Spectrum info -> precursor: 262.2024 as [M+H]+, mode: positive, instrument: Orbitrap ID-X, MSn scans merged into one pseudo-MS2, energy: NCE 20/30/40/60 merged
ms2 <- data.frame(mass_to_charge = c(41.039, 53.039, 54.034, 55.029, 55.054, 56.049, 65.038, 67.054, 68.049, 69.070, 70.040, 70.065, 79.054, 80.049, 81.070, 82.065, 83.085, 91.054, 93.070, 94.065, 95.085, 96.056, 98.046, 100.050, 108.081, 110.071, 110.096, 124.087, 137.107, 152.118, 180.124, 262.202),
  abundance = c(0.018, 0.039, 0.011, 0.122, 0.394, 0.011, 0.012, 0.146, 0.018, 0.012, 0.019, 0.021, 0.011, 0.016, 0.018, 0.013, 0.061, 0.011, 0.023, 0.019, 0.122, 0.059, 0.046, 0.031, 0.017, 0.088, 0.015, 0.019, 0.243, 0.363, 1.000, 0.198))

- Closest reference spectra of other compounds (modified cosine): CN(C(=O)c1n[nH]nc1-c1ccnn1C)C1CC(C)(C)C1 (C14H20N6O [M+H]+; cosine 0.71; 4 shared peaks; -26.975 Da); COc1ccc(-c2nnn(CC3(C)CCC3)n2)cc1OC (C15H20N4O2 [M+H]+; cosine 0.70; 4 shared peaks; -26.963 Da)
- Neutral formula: C14H23N5
- Precursor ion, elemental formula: C14H24N5+
- Main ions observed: 180.124 C8H14N5+; 67.054 C5H7+; 55.054 C4H7+
- Functional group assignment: pyrrolidine
- Output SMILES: C1CCC(n2nnnc2N2CCC(C3CC3)C2)CC1
